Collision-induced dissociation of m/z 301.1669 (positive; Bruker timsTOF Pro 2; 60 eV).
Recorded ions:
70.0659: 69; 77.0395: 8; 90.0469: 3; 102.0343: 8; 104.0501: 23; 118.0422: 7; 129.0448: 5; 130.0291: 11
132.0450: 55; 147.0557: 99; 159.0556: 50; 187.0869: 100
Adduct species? [M+H]+
Predicted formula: C16H20N4O2
Inferred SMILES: N1CCCC1C(=O)NC(C)Cn1ncc2ccccc2c1=O
State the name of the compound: N-[1-(1-oxo-1,2-dihydrophthalazin-2-yl)propan-2-yl]pyrrolidine-2-carboxamide
